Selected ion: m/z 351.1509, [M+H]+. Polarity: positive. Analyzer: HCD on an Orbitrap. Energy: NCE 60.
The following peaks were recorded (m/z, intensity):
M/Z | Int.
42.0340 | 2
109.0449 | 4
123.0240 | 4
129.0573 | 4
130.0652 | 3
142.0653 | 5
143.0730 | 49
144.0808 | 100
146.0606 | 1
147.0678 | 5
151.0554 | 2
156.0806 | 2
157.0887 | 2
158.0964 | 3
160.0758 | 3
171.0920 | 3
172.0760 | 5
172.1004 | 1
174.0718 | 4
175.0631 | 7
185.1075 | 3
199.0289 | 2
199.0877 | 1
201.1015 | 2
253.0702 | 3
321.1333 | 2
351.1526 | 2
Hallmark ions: 109.0449 = fluorobenzyl. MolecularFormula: C21H19FN2O2. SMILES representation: Cc1cc(C(=O)N2CCC(O)(c3ccc(F)cc3)C2)c2ccccc2n1.
